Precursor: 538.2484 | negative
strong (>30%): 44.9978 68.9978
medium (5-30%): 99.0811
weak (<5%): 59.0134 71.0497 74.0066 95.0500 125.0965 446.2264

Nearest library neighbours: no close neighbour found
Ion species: [M+HCOO]-
Molecule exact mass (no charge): 493.2498
Based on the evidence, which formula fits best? C26H39NO6S
What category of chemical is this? Macrolides and analogues / Epothilones and analogues
functional_groups: lactone, ketone, alcohol, thiazole, epoxide
What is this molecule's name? Epothilone A
Assigned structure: CC(=Cc1csc(C)n1)C1CC2OC2CCCC(C)C(O)C(C)C(=O)C(C)(C)C(O)CC(=O)O1
Typical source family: Polyangiaceae
Instrument: Orbitrap ID-X
Energy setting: NCE 60%
